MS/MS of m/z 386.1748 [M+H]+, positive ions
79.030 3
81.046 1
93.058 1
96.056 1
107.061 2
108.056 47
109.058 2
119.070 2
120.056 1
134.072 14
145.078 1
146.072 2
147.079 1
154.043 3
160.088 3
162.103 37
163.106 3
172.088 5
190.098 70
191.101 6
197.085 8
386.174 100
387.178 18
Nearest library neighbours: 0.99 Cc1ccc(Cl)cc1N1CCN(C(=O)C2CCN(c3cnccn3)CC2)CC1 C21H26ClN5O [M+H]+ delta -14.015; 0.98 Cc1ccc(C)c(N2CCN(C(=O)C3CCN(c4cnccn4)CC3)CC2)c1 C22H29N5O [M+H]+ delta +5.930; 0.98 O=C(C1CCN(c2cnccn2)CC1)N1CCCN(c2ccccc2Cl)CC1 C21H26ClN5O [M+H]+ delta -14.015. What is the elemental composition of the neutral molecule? C20H24ClN5O. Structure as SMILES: c1nccnc1N1CCC(C(=O)N2CCN(c3ccc(Cl)cc3)CC2)CC1. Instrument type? Bruker timsTOF Pro 2. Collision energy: stepped 20/40/60 eV. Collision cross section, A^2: 197.3.
